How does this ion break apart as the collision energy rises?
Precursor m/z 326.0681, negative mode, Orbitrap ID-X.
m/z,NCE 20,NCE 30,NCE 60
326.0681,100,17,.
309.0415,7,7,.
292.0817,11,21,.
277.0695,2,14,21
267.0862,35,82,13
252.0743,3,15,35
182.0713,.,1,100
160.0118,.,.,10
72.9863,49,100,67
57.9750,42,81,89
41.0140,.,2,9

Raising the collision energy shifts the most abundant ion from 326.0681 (C13H11F3N5S-) to 182.0713 (C11H8N3-).
1. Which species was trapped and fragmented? [M-H]-
2. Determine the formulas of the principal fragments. 267.0862 C12H10F3N4-, 252.0743 C12H9F3N3-, 182.0713 C11H8N3-, 160.0118 C5HF3N3-, 72.9863 CHN2S-, 57.9750 CNS-
3. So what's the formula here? C13H12F3N5S
4. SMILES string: Cc1cccc(-c2cc(C(F)(F)F)nc(NNC(N)=S)n2)c1
